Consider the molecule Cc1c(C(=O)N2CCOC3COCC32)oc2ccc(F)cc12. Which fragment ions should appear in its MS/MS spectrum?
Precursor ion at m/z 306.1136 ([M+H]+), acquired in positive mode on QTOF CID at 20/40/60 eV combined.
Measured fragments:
MZ | Intensity [%]
75.023 | 4
101.039 | 23
121.045 | 19
133.045 | 5
149.040 | 5
177.035 | 100
306.114 | 51
Collision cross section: 165.7
